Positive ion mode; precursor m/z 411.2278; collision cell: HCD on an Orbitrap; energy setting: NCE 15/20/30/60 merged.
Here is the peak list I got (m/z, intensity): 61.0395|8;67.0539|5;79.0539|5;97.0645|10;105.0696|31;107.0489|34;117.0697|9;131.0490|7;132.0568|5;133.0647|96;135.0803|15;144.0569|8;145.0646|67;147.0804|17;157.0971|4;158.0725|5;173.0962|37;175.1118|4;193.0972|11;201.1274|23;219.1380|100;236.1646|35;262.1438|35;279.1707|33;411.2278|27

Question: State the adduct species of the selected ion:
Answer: [M+H]+
Question: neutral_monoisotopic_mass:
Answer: 410.2206
Question: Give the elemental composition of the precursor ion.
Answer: C24H31N2O4+
Question: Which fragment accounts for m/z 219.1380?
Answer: C14H19O2+
Question: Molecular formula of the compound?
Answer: C24H30N2O4
Question: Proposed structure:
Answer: CCOc1ccc(C2(CNC(=O)NC3CCc4c(O)cccc43)CCOCC2)cc1
